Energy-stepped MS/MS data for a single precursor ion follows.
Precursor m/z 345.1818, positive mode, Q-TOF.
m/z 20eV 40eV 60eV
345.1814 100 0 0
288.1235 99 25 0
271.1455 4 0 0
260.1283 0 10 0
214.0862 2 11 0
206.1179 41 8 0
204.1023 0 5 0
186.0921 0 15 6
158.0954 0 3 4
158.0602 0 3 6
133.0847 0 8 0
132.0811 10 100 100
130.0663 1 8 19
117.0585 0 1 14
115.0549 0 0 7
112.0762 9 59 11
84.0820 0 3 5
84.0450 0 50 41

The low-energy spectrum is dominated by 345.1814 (C19H25N2O4+), the high-energy spectrum by 132.0811 (C9H10N+).
Adduct: [M+H]+
Formula: C19H24N2O4
Smiles: CCOC(=O)C1CCN(C(=O)C2CC(=O)N(CC)C2)c2ccccc21
Name: ethyl 1-(1-ethyl-5-oxopyrrolidine-3-carbonyl)-1,2,3,4-tetrahydroquinoline-4-carboxylate
